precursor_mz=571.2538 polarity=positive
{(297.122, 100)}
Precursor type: [2M+Na]+
Uncharged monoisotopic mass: 274.1317
So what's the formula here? C15H18N2O3
Precursor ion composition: C30H36N4NaO6+
Which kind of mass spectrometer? Bruker timsTOF Pro 2
CE: stepped 20/40/60 eV
CCS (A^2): 238.8
